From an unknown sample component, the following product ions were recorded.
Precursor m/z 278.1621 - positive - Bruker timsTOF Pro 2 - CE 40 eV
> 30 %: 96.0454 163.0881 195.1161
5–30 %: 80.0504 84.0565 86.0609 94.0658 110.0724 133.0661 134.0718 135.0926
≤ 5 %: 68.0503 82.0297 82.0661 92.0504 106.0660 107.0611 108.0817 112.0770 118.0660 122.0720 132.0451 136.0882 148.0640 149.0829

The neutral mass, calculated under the [M+H]+ assumption, is 278.1621 - 1.0073 = 277.1548 Da.
Mass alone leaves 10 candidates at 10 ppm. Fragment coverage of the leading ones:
C10H20FN5O3 -0.7 ppm, 57%
C11H24N3O3P -2.5 ppm, 57%
C13H19N5O2 +3.4 ppm, 89%
C8H20ClN9 +6.5 ppm, 42%
C10H23N5O2S -8.7 ppm, 56%
Consensus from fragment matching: C13H19N5O2 (+3.4 ppm error, RDBE 7).
Annotated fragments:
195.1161 C10H15N2O2+, loss of C3H5N3
163.0881 C9H11N2O+, loss of C4H9N3O
135.0926 C8H11N2+, loss of C5H9N3O2
134.0718 C7H8N3+, loss of C6H12N2O2
96.0454 C5H6NO+, loss of C8H14N4O
Pieces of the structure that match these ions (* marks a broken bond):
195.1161 *C1CC(OC)CN1Cc1cc(C)no1
163.0881 *C1CC(*)N(Cc2cc(C)no2)C1
96.0454 *Cc1cc(C)no1
Formula C13H19N5O2 - structure COC1CC(c2nc(C)n[nH]2)N(Cc2cc(C)no2)C1.
